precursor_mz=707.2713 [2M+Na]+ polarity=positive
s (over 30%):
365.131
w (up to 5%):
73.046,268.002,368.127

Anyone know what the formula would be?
C16H23FN2O3S
In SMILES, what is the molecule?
C1CS(=O)(=O)CCN1CCNC(=O)C(CC)c1ccc(F)cc1
Which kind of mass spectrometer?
Bruker timsTOF Pro 2
Which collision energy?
60 eV
CCS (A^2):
247.5
